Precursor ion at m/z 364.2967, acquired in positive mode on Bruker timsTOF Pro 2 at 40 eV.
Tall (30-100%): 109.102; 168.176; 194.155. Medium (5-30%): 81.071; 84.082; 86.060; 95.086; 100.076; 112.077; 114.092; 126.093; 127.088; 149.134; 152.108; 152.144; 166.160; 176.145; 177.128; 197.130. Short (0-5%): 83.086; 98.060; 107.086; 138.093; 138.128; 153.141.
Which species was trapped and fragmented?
[M+H]+
Which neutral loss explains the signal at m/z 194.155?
C9H18N2O
Determine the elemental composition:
C21H37N3O2
Number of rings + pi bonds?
5
Assigned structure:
CC(C)C(=O)N1CCC(NC(=O)N2CCCC3(CCCCC3)CC2)CC1
